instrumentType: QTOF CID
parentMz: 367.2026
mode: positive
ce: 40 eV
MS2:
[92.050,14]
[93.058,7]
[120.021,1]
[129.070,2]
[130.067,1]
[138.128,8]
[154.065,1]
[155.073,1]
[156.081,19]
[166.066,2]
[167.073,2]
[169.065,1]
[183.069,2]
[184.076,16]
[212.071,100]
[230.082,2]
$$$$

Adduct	[M+H]+
Candidate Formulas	C16H32Cl2N4O (0.0 ppm), C15H26N8OS (+0.8 ppm), C22H26N2O3 (+2.7 ppm), C22H26F4 (-4.8 ppm), C17H32FO5P (-5.0 ppm); 49 CHNOPSFCl formulas within 10 ppm
Formula	C22H26N2O3
Fragments	212.071 C13H10NO2+, 184.076 C12H10NO+, 156.081 C11H10N+
Smiles	O=C(c1cccc(OCc2cccnc2)c1)N1CCC(O)C2CCCCC21
